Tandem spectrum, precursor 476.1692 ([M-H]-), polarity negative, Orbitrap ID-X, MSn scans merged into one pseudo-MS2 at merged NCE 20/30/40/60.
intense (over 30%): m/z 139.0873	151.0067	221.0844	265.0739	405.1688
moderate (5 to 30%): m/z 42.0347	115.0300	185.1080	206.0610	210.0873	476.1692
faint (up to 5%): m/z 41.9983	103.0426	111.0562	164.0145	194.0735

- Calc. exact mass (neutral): 477.1779
- Based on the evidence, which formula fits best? C22H28ClN5O5
- Note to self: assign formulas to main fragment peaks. 405.1688 C20H26ClN4O3-, 221.0844 C12H14ClN2-, 151.0067 C7H4ClN2-, 139.0873 C7H11N2O-, 115.0300 C7H3N2-
- What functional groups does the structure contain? carboxylic acid, amide, aniline nitrogen, nitrile, benzene ring, pyrrolidine, aryl chloride
- Output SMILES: CC(C)(C)C(NC(=O)c1ccc(N)c(Cl)c1)C(=O)N1CCCC1C(=O)NC(C#N)CC(=O)O
